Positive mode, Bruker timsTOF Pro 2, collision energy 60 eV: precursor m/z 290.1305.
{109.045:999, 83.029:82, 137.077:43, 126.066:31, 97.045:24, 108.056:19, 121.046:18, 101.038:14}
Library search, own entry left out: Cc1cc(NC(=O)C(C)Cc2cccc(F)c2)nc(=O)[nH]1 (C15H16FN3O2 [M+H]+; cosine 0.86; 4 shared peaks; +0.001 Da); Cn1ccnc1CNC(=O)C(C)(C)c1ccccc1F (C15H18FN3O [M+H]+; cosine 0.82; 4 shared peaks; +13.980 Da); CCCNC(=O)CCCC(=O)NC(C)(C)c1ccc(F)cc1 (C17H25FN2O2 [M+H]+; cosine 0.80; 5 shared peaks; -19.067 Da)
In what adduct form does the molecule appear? [M+H]+
Theoretical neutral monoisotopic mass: 289.1227
Which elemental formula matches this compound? C15H16FN3O2
Which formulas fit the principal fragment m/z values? 137.077 C9H10F+; 126.066 C5H8N3O+; 109.045 C7H6F+
Which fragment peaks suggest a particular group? 109.045 = fluorobenzyl
Resolved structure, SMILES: c1(C(C)(C)C(=O)Nc2cc(C)[nH]c(=O)n2)ccc(F)cc1
